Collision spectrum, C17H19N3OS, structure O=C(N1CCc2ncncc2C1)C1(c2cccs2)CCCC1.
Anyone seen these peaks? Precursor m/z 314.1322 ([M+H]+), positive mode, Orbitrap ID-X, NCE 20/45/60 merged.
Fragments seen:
67.0540   18 "C5H7+"
91.0541   3
97.0105   35 "C5H5S+"
107.0603   11 "C6H7N2+"
136.0869   7 "C7H10N3+"
151.0576   65 "C9H11S+"
162.0662   21 "C8H8N3O+"
314.1323   100 "C17H20N3OS+"
